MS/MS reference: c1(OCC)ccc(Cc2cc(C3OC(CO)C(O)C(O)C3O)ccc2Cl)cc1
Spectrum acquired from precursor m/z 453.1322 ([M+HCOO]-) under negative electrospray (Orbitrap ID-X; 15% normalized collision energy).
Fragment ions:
strong (>30%): 44.998
medium (5-30%): 329.094 407.125 453.131
